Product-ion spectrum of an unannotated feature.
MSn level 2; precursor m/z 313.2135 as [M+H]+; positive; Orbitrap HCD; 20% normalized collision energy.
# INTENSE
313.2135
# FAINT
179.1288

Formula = C17H24N6
Groups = tertiary amine, pyridine, piperazine, pyrimidine
Name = N,N,4-trimethyl-6-{4-[(pyridin-4-yl)methyl]piperazin-1-yl}pyrimidin-2-amine
Smiles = Cc1cc(N2CCN(Cc3ccncc3)CC2)nc(N(C)C)n1
